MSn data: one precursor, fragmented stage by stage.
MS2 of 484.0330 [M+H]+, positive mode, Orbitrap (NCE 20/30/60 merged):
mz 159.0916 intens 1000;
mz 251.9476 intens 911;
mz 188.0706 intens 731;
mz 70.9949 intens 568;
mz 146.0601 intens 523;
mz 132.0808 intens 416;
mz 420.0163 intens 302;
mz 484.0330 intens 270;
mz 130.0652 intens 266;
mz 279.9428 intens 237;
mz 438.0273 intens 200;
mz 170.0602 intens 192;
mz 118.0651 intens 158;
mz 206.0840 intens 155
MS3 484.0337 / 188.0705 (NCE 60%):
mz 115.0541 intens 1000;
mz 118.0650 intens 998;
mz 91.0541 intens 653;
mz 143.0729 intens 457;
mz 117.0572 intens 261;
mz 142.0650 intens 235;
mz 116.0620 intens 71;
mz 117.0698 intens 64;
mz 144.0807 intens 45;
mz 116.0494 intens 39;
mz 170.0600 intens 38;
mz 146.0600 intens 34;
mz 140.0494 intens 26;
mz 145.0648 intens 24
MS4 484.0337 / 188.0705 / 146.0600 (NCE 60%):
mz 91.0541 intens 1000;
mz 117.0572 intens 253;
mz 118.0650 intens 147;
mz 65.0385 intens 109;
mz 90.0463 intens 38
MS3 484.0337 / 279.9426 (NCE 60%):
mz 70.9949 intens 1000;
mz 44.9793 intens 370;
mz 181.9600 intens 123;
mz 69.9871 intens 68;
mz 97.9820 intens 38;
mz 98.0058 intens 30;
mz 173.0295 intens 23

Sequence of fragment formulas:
C22H19BrN3O3S+, minus C11H9BrN2OS gives C11H10NO2+, minus C2H2O gives C9H8NO+
C22H19BrN3O3S+, minus C11H12N2O2 gives C11H7BrNOS+
{"formula": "C22H18BrN3O3S", "class": "Organic acids and derivatives / Carboxylic acids and derivatives", "smiles": "O=C(Cc1csc(-c2cccc(Br)c2)n1)NC(Cc1c[nH]c2ccccc12)C(=O)O"}
